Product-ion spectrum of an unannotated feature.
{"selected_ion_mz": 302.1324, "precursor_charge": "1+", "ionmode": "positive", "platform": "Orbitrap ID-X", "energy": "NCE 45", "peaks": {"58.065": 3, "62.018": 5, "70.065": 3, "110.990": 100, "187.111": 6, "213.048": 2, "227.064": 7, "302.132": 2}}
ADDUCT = [M+H]+
NEUTRAL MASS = 301.1249
PRECURSOR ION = C16H20N3OS+
FRAGMENTS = 227.064 C13H11N2S+; 110.990 C5H3OS+; 70.065 C4H8N+
FORMULA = C16H19N3OS
RDBE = 9
GROUPS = amide; tertiary amine; aniline nitrogen; benzene ring; piperazine; thiophene
SMILES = CN1CCN(c2ccccc2NC(=O)c2cccs2)CC1
